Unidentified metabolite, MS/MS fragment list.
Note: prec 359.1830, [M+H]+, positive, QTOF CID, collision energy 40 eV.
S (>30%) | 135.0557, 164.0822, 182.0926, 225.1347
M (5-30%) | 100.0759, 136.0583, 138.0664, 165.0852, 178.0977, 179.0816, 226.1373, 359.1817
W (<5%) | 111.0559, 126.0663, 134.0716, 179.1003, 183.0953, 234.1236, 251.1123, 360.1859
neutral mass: 358.1753
diagnostic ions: 100.0759 = methylene-morpholinium
formula: C17H22N6O3
rdbe: 10
smiles: Cn1ccnc(NCC2CN(C(=O)c3n[nH]c4c3CCC4)CCO2)c1=O
